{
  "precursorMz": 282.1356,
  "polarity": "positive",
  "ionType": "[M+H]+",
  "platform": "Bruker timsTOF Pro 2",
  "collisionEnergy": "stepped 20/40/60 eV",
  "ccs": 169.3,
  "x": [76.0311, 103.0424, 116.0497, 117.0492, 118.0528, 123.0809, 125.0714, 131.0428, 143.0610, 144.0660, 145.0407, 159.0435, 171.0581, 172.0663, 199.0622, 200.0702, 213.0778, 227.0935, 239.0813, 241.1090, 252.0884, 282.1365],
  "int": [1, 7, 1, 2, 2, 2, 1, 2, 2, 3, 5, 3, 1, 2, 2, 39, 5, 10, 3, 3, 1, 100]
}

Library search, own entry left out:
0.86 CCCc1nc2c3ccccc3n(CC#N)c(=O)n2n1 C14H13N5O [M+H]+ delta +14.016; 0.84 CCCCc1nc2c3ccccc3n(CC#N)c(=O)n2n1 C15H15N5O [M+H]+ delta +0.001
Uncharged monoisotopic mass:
281.1277
Candidate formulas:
C12H16FN5O2 (-1.7 ppm), C15H15N5O (+2.4 ppm), C13H20N3O2P (-3.5 ppm), C10H15F4N5 (+7.0 ppm), C11H21ClFN3O2 (-8.2 ppm); 17 CHNOPSFCl formulas within 10 ppm
Formula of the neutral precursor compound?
C15H15N5O
Which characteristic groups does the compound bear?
nitrile; benzene ring; pyrimidine
Structure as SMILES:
n1c(CC(C)C)nn2c(=O)n(CC#N)c3ccccc3c12
